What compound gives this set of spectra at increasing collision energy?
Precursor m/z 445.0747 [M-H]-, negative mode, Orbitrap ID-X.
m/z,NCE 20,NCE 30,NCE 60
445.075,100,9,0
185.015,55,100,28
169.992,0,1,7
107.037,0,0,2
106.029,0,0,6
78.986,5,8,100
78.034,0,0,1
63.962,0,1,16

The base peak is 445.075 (C19H23Cl2N2O4S-) when the collision energy is low and 78.986 (CH3O2S-) when it is high.
- Assign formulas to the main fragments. 78.986 CH3O2S-, 63.962 O2S-
- Give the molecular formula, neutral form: C19H24Cl2N2O4S
- Report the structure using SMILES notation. CN(CCc1ccc(Cl)c(Cl)c1)CC(O)COc1ccc(NS(C)(=O)=O)cc1
